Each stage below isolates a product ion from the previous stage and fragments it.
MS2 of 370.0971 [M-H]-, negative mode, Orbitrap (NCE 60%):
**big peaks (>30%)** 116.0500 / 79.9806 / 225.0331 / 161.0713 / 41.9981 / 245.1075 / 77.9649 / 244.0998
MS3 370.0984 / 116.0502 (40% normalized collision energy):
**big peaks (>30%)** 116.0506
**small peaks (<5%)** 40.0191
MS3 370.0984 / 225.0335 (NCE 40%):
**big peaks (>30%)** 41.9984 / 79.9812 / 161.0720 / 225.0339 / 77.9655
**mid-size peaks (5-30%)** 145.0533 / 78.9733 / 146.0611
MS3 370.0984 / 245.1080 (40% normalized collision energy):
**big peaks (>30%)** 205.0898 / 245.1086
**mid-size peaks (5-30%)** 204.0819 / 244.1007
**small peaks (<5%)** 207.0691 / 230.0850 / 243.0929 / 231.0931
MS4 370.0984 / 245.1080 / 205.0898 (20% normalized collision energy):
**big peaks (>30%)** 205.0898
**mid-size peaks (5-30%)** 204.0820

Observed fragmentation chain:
C17H16N5O3S-, minus C9H10N4O3S gives C8H6N-
C17H16N5O3S-, minus C8H7N3 gives C9H9N2O3S-
1. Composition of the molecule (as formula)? C17H17N5O3S
2. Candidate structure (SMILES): Cc1cc(S(N)(=O)=O)cc(NC(=O)c2cccc(-n3ccnn3)c2)c1C
